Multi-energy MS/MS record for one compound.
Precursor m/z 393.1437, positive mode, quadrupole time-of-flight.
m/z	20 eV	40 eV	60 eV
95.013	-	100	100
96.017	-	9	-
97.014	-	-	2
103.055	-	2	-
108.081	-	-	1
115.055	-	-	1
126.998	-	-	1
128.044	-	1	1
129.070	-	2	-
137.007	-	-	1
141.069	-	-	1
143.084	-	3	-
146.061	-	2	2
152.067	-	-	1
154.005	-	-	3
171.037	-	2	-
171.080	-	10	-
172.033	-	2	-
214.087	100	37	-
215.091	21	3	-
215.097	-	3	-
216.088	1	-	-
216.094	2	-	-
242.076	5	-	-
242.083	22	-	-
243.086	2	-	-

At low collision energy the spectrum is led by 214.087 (C13H12NO2+); at high energy, 95.013 (C5H3O2+) takes over.
1. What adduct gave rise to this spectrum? [M+H]+
2. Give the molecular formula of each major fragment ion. 242.083 C14H12NO3+, 214.087 C13H12NO2+, 95.013 C5H3O2+
3. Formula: C22H20N2O5
4. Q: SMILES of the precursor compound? O=C(NC(Cc1ccccc1)C(=O)Nc1ccc2c(c1)OCCO2)c1ccco1
